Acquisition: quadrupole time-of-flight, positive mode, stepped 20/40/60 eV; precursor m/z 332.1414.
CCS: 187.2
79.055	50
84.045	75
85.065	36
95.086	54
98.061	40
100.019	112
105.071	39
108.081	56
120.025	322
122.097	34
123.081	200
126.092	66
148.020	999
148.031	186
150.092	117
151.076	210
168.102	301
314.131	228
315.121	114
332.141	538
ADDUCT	[M+H]+
NEUTRAL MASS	331.1332
CANDIDATE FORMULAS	C9H20ClF2N7O2 (+1.9 ppm), C17H18FN3O3 (+2.7 ppm), C15H15F2N7 (-4.8 ppm); 55 CHNOPSFCl formulas within 10 ppm
FORMULA	C17H18FN3O3
FRAGMENTS	314.131 C17H17FN3O2+, 168.102 C9H14NO2+, 151.076 C9H11O2+, 150.092 C9H12NO+, 148.020 C8H3FNO+, 123.081 C8H11O+, 120.025 C7H3FN+, 84.045 C4H6NO+
RDBE	10
SMILES	N#Cc1cc(C(=O)NC2CCC(=O)NC2C2CCCO2)ccc1F
